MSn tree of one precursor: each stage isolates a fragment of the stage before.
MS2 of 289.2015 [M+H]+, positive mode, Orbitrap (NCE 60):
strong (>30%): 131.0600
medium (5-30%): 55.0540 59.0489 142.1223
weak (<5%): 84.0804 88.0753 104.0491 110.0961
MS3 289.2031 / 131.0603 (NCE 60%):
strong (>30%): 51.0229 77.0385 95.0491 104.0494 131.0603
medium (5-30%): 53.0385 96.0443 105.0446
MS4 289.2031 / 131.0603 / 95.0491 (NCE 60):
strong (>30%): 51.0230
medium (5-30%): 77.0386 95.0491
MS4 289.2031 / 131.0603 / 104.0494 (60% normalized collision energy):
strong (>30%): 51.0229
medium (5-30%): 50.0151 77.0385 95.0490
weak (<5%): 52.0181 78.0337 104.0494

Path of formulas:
C16H25N4O+, minus C8H18N2O gives C8H7N2+, minus CHN gives C7H6N+
Formula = C16H24N4O
Smiles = COCCN1CCC(NCc2ccc3nc[nH]c3c2)CC1
